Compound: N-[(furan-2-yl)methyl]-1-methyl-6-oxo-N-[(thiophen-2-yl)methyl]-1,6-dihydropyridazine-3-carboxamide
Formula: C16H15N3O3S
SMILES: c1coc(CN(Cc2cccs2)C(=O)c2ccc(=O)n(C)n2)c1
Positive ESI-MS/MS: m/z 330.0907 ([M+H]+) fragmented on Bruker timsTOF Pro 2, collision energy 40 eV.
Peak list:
major: 81.0338 [C5H5O+]	97.0109 [C5H5S+] | moderate: 96.0442 [C5H6NO+]	99.0069	111.0551 [C5H7N2O+]	112.0218 [C5H6NS+]	115.0554	122.0245 [C6H4NO2+]	137.0346 [C6H5N2O2+]	138.0012 [C6H4NOS+]	144.0578	166.0616 [C7H8N3O2+] | minor: 85.0114 [C4H5S+]	110.9901	177.0368 [C10H9OS+]	204.0771 [C10H10N3O2+]
